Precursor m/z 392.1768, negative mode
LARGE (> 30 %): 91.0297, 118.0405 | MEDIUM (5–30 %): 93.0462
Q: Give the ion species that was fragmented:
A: [M+HCOO]-
Q: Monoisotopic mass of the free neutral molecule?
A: 347.1780
Q: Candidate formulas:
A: C14H26FN5O2S (-1.5 ppm), C17H25N5OS (+1.8 ppm), C16H24F3N3O2 (-10.0 ppm); 36 CHNOPSFCl formulas within 10 ppm
Q: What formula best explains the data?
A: C17H25N5OS
Q: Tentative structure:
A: CSC1CCC(NC(=O)NC(c2nnc3ccccn23)C(C)C)C1
Q: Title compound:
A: 1-(2-methyl-1-{[1,2,4]triazolo[4,3-a]pyridin-3-yl}propyl)-3-[3-(methylsulfanyl)cyclopentyl]urea
Q: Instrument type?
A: Bruker timsTOF Pro 2
Q: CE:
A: 60 eV
Q: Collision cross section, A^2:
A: 195.4
